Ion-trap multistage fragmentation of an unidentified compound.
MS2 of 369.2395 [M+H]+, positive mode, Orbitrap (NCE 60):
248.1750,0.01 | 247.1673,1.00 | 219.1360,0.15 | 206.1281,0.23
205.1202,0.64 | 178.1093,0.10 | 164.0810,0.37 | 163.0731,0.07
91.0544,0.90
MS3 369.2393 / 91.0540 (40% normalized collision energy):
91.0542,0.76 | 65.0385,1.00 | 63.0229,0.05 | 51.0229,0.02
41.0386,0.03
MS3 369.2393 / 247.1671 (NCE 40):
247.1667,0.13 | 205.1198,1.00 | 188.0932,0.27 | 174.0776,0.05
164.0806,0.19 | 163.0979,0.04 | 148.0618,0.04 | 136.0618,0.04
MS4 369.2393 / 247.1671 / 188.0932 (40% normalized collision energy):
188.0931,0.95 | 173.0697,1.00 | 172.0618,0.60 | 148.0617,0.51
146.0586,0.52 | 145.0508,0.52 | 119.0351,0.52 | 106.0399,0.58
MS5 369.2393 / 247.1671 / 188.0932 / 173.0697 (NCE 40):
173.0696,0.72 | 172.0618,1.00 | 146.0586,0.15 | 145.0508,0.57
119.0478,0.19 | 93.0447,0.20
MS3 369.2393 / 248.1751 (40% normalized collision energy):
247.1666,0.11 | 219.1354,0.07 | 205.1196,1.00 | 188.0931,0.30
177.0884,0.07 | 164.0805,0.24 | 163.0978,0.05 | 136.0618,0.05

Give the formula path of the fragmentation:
C20H29N6O+, minus C13H22N6O gives C7H7+
C20H29N6O+, minus C8H10O gives C12H19N6+, minus C3H9N gives C9H10N5+, minus CH3 gives C8H7N5+
1. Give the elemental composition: C20H28N6O
2. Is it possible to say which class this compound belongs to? Organoheterocyclic compounds > Imidazopyrimidines > Purines and purine derivatives
3. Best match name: Aftin-4
4. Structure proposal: CCC(CO)Nc1nc(N(C)Cc2ccccc2)c2ncn(C(C)C)c2n1
